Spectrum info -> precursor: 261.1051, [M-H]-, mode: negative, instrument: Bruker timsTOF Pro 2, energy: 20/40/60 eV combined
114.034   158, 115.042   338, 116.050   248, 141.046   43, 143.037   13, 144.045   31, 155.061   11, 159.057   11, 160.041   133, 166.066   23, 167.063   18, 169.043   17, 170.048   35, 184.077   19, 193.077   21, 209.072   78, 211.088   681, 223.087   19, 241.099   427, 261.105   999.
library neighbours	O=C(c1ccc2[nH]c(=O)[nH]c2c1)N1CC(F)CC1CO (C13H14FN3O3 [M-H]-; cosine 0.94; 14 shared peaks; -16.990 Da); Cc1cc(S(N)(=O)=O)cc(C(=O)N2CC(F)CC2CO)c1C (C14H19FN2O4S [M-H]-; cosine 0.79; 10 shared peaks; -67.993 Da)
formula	C14H15FN2O2
fragments	241.099 C14H13N2O2-; 211.088 C13H11N2O-; 115.042 C8H5N-
smiles	O=C(c1ccc2cc[nH]c2c1)N1CC(F)CC1CO
